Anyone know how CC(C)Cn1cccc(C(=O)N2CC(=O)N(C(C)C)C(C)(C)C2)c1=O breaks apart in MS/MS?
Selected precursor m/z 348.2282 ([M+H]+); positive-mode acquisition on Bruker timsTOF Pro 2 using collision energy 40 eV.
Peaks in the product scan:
(94.029,6) "C5H4NO+"
(122.024,100) "C6H4NO2+"
(178.087,73) "C10H12NO2+"
